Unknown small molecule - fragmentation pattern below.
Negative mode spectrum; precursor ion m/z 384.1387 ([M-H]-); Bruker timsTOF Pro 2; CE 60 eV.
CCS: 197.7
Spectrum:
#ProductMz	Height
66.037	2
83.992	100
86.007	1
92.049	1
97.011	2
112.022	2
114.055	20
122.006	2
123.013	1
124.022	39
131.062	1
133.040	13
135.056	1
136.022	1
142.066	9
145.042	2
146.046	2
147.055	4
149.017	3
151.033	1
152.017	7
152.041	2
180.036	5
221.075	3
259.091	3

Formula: C20H23N3O3S
Name: rac-1-[(3R,4R)-1-benzyl-4-(1,3-thiazol-2-yl)pyrrolidine-3-carbonyl]pyrrolidine-3-carboxylic acid
Smiles: O=C(O)C1CCN(C(=O)C2CN(Cc3ccccc3)CC2c2nccs2)C1
